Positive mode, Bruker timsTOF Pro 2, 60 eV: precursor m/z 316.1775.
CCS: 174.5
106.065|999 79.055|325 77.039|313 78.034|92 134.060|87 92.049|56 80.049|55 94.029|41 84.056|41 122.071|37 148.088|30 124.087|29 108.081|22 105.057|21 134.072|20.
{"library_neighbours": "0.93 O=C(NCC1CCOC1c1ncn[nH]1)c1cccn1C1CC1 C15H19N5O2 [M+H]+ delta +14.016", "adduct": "[M+H]+", "formula": "C16H21N5O2", "fragments": "134.060 C8H8NO+, 106.065 C7H8N+, 92.049 C6H6N+, 78.034 C5H4N+, 77.039 C6H5+", "smiles": "Cc1n[nH]c(C2CCC(CNC(=O)c3cccn3C3CC3)O2)n1"}
